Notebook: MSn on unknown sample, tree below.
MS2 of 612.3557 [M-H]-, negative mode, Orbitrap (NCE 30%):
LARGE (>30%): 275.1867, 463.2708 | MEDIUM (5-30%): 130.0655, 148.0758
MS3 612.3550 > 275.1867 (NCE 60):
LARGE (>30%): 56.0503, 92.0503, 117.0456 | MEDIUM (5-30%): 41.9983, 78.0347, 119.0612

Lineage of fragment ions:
C36H46N5O4- -(C21H23NO3)-> C15H23N4O-
{"formula": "C36H47N5O4", "smiles": "CC(C)(C)NC(=O)C1CN(Cc2cccnc2)CCN1CC(O)CC(Cc1ccccc1)C(=O)NC1c2ccccc2CC1O", "name": "indinavir"}
